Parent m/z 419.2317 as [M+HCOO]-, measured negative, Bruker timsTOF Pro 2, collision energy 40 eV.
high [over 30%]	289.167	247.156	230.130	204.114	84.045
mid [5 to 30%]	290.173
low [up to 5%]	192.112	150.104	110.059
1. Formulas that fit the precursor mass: C17H31FN4O4 (+1.5 ppm), C14H32F2N4O5 (-1.5 ppm), C20H30N4O3 (+4.6 ppm), C17H31F5N2O (-5.8 ppm), C17H34ClF3N2O (+6.2 ppm); 32 CHNOPSFCl formulas within 10 ppm
2. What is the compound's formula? C20H30N4O3
3. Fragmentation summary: 289.167 C15H21N4O2-, 204.114 C11H14N3O-, 84.045 C4H6NO-
4. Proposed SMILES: Cn1cncc1C1CN(C(=O)CC2(O)CCCC2)CC1CNC(=O)C1CC1
